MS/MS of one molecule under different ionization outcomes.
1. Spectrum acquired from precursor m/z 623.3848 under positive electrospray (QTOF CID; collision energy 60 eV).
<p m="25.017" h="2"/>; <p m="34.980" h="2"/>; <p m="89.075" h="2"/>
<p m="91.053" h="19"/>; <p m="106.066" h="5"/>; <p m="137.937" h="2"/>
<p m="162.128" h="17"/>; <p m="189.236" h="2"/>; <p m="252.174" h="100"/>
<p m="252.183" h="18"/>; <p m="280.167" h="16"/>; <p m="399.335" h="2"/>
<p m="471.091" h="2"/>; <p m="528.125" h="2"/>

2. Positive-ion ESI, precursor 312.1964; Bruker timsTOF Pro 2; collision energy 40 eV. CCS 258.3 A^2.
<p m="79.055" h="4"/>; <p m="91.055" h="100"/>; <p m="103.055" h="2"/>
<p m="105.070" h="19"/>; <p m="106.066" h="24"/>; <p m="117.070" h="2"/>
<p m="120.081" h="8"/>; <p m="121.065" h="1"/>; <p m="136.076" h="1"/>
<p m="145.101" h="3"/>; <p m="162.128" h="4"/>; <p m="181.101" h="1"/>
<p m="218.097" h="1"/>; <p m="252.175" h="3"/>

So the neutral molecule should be 311.1888 from 623.3848 as [2M+H]+; 311.1891 from 312.1964 as [M+H]+.
formula	C20H25NO2
fragments	from the [2M+H]+ precursor, 252.174 C18H22N+; 162.128 C11H16N+; 106.066 C7H8N+; 91.053 C7H7+
smiles	COC(C(=O)NCC(c1ccccc1)C(C)C)c1ccccc1
